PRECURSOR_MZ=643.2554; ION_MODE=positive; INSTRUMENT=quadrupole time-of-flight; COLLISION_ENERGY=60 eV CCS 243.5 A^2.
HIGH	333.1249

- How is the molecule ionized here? [2M+Na]+
- Exact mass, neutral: 310.1351
- Formula: C15H22N2O3S
- Calc. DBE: 6
